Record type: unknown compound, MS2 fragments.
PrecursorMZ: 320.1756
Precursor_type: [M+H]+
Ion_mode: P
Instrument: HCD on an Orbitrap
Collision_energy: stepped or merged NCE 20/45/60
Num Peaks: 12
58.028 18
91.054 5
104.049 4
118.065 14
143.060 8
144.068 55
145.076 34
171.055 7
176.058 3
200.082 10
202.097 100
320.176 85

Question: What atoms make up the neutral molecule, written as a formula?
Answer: C20H21N3O
Question: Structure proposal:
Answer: Cc1ccc(C(C)N(C)C(=O)c2ccc(-n3ccnc3)cc2)cc1
